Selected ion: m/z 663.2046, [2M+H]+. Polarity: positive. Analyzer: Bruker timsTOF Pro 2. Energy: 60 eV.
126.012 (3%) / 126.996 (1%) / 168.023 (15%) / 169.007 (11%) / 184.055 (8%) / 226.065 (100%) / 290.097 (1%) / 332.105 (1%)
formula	C16H17N3O3S
smiles	CC(=O)Nc1nc(C(=O)N2Cc3ccccc3OCC2C)cs1
